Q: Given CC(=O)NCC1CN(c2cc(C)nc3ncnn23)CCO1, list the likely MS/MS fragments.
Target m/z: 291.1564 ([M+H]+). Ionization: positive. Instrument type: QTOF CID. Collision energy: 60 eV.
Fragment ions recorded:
TALL (30-100%): 109.052
MEDIUM (5-30%): 107.061 [C6H7N2+]; 108.056; 122.059 [C7H8NO+]; 134.072; 135.067 [C6H7N4+]; 148.075; 149.077; 162.078 [C7H8N5+]; 176.094 [C8H10N5+]
SHORT (0-5%): 82.041; 92.026; 92.050 [C6H6N+]; 93.047 [C5H5N2+]; 108.044 [C6H6NO+]; 120.058; 133.052 [C6H5N4+]; 134.059
